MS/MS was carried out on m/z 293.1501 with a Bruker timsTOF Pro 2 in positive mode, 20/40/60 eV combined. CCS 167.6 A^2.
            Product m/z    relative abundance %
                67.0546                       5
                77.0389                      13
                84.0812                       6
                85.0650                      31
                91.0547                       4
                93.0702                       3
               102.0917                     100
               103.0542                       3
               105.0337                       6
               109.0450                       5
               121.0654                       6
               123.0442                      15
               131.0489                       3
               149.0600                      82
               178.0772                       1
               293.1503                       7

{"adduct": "[M+H]+", "formula": "C15H20N2O4", "smiles": "O=C(NCc1ccc2c(c1)OCCO2)NCC1CCCO1"}
